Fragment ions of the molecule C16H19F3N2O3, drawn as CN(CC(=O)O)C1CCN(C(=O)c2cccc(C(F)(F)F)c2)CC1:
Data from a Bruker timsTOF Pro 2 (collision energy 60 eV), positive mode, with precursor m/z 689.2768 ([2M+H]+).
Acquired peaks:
idx         mz          abundance % Ion
===============================================
1           102.0552    10          C4H8NO2+
2           173.0212    31          C8H4F3O+
3           174.0153    7
4           256.0966    100         C15H14NO3+
CCS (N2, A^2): 245.9
